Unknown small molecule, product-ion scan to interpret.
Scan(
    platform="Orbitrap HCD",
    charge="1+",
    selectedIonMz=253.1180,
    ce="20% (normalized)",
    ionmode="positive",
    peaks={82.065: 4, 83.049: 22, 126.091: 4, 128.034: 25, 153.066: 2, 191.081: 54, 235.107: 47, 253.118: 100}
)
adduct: [M+H]+
formula: C12H16N2O4
smiles: Cc1nc(C(=O)N2CCC(CC(=O)O)CC2)co1
